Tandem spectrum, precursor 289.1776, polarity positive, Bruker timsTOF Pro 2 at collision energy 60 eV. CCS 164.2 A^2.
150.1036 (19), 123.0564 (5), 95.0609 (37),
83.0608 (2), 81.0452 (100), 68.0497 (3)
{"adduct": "[M+H]+", "formula": "C14H20N6O", "precursor_ion": "C14H21N6O+", "fragments": "150.1036 C8H12N3+, 123.0564 C6H7N2O+, 95.0609 C5H7N2+, 81.0452 C4H5N2+", "groups": "amide, imidazole", "smiles": "CCc1nc2n(n1)CCCC2NC(=O)CCc1c[nH]cn1"}
